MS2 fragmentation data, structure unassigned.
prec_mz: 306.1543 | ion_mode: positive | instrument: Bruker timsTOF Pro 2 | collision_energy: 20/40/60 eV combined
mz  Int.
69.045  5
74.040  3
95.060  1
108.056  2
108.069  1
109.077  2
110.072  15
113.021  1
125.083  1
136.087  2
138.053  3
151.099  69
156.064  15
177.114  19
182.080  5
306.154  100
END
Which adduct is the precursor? [M+H]+. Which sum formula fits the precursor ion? C12H19F3N5O+. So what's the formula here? C12H18F3N5O. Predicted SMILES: Cc1nnc(N2CCN(CC(O)C(F)(F)F)CC2)nc1C. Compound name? 3-[4-(5,6-dimethyl-1,2,4-triazin-3-yl)piperazin-1-yl]-1,1,1-trifluoropropan-2-ol.
